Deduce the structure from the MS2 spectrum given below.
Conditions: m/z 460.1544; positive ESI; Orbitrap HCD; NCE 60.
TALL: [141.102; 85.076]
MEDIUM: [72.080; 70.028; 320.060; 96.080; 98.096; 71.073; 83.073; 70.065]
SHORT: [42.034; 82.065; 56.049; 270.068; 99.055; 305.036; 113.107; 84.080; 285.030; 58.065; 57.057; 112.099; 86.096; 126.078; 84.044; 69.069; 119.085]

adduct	[M+H]+
formula	C22H23ClFN5O3
smiles	COc1cc2ncnc(Nc3cccc(Cl)c3F)c2cc1OC(=O)N1CCN(C)CC1C
